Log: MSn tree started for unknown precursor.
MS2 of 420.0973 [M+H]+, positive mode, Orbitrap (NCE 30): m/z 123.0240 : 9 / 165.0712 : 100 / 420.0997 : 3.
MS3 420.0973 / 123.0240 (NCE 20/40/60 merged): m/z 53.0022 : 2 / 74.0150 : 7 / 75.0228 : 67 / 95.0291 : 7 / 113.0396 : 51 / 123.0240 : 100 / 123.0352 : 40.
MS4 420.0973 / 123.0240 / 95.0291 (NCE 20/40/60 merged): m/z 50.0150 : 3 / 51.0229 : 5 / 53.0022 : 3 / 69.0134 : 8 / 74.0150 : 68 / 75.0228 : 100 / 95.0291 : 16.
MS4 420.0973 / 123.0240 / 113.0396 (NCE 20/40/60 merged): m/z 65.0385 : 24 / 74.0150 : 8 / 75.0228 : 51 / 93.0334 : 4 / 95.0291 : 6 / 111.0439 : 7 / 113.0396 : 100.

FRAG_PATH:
C21H24BrFNO2+, minus C14H20BrNO gives C7H4FO+, minus CO gives C6H4F+
Which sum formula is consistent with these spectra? C21H23BrFNO2. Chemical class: Organooxygen compounds / Carbonyl compounds. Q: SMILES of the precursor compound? O=C(CCCN1CCC(O)(c2ccc(Br)cc2)CC1)c1ccc(F)cc1. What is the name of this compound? bromperidol.
